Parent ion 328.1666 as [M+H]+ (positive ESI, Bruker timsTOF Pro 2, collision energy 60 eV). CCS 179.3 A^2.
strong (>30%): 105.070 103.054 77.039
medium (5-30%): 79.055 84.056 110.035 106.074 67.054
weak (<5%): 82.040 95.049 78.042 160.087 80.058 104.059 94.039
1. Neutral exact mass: 327.1583
2. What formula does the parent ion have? C18H22N3O3+
3. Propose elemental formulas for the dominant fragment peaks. 105.070 C8H9+, 103.054 C8H7+, 77.039 C6H5+
4. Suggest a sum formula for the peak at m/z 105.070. C8H9+
5. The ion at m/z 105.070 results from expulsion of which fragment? C10H13N3O3
6. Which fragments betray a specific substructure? 77.039 = phenyl
7. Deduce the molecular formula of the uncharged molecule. C18H21N3O3
8. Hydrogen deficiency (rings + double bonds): 10
9. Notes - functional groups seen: carboxylic acid, amide, benzene ring, pyrazole
10. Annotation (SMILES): c1cn(C(C)c2ccccc2)nc1NC(=O)C1(C(=O)O)CCCC1
